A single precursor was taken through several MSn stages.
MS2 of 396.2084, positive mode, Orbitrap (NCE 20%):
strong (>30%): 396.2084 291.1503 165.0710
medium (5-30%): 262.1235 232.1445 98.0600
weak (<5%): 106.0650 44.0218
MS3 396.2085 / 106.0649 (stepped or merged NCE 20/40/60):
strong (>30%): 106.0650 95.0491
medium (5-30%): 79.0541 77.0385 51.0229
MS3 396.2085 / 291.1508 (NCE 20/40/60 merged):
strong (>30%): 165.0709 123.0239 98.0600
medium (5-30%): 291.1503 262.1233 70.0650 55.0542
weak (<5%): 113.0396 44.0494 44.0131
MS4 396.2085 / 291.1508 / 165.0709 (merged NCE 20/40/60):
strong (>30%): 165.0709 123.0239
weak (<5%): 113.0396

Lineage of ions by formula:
C23H27FN3O2+, minus C16H19FN2O2 gives C7H8N+
C23H27FN3O2+, minus C7H7N gives C16H20FN2O2+, minus C6H10N2O gives C10H10FO+
1. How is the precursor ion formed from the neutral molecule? [M+H]+
2. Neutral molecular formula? C23H26FN3O2
3. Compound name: spiperone
4. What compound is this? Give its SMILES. O=C(CCCN1CCC2(CC1)C(=O)NCN2c1ccccc1)c1ccc(F)cc1
